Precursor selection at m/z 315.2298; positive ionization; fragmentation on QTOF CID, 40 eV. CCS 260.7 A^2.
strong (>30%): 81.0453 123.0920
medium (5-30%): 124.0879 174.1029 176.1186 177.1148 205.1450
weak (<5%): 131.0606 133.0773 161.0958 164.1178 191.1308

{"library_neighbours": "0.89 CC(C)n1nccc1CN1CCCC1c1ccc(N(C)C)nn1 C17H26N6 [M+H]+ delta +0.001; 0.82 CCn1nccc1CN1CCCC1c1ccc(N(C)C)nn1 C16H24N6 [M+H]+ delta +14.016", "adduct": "[M+H]+", "formula": "C17H26N6", "smiles": "CC(C)n1cncc1CN1CCCC1c1ccc(N(C)C)nn1"}
